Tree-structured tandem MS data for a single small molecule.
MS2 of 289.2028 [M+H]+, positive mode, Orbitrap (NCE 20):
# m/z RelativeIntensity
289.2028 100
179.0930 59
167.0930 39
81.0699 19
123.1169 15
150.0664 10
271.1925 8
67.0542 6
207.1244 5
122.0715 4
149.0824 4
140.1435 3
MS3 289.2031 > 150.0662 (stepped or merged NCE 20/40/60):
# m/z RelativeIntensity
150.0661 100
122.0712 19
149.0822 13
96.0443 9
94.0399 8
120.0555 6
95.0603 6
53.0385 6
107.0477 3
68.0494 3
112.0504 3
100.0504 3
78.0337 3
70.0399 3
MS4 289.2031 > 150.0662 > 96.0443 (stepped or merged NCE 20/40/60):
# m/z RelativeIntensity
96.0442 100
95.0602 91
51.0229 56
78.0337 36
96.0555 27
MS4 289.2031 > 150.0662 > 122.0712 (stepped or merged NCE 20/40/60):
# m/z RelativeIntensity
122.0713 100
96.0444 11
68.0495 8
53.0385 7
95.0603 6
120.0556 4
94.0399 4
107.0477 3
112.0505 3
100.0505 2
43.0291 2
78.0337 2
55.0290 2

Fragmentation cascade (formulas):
C16H25N4O+ -(C9H17N)-> C7H8N3O+ -(C2H2N2)-> C5H6NO+
C16H25N4O+ -(C9H17N)-> C7H8N3O+ -(CO)-> C6H8N3+
Q: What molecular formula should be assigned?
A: C16H24N4O
Q: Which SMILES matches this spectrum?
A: C1CCCCC1C1CC1NC(=O)C1CCCn2ncnc21
